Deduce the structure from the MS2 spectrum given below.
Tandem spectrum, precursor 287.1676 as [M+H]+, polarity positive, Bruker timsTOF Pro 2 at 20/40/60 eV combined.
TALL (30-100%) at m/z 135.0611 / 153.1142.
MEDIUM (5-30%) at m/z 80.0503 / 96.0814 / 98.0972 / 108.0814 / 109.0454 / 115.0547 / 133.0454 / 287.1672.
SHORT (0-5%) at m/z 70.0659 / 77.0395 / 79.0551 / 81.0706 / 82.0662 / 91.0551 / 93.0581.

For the [M+H]+ case the neutral comes to 287.1676 - 1.0073 = 286.1603 Da.
At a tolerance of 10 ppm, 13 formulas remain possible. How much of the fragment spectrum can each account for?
C13H20F2N4O -0.7 ppm, 76%
C15H24ClFN2 -3.1 ppm, 17%
C16H19FN4 +3.3 ppm, 90%
C13H23FN4S -8.5 ppm, 76%
C11H22N6OS +9.6 ppm, 45%
With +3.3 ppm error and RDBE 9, C16H19FN4 fits the fragments better than the alternatives.
Fragment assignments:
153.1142 C7H13N4+, loss of C9H7F
135.0611 C9H8F+, loss of C7H12N4
133.0454 C9H6F+, loss of C7H14N4
115.0547 C9H7+, loss of C7H13FN4
109.0454 C7H6F+, loss of C9H14N4; fluorobenzyl
91.0551 C7H7+, loss of C9H13FN4; benzyl/tropylium
Annotation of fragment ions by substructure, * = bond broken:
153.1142 *n1cc(C2CCCNC2)nn1
135.0611 *C1CCc2c(F)cccc21
133.0454 *C1CCc2c(F)cccc21
115.0547 *c1cccc2c1CCC2*
Verdict: C1Cc2c(F)cccc2C1n1cc(C2CCCNC2)nn1 (formula C16H19FN4).
